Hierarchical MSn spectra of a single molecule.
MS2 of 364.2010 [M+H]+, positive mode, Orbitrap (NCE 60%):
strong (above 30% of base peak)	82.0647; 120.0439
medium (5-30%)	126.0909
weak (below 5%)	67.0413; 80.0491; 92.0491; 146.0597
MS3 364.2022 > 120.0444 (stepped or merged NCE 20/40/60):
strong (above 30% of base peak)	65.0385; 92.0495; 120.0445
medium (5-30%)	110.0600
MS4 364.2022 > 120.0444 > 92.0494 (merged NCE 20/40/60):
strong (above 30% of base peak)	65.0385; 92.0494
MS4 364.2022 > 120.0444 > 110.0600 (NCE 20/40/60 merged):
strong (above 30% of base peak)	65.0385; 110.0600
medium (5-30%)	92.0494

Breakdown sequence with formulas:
C22H26N3O2+ -(C15H20N2O)-> C7H6NO+ -(CO)-> C6H6N+
Question: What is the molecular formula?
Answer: C22H25N3O2
Question: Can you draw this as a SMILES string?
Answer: c1(NC(=O)CCC2CCNC2)ccc(C(=O)N2CCc3ccccc32)cc1
